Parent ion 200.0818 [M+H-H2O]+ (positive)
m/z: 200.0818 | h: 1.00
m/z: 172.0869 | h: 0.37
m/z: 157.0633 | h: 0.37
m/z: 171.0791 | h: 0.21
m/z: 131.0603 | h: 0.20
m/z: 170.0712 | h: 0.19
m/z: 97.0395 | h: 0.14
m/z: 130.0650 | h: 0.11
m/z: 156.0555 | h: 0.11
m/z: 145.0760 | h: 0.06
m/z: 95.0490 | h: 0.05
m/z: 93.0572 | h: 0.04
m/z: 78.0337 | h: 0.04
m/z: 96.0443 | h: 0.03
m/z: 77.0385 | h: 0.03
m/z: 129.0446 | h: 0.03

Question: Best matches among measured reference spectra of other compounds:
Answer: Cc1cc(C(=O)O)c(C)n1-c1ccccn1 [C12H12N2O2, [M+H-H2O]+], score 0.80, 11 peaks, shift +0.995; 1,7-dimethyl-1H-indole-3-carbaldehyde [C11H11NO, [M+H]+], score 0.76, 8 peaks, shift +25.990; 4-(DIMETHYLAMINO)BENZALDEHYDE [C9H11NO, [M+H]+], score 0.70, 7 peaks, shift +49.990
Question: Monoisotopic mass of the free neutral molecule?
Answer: 217.0851
Question: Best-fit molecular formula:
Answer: C11H11N3O2
Question: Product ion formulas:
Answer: 172.0869 C10H10N3+; 171.0791 C10H9N3+; 170.0712 C10H8N3+; 157.0633 C9H7N3+; 156.0555 C9H6N3+
Question: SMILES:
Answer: Cc1cc(C(=O)O)c(C)n1-c1ncccn1
Question: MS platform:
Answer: Orbitrap ID-X, MSn scans merged into one pseudo-MS2
Question: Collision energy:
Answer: NCE 20/40/45/60 merged
